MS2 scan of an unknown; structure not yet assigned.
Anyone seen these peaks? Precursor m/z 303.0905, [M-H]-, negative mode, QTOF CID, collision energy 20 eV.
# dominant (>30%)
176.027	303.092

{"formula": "C16H17ClN2O2", "smiles": "O=C(O)C1CCCCN1Cc1ccc(Cl)c2cccnc12"}
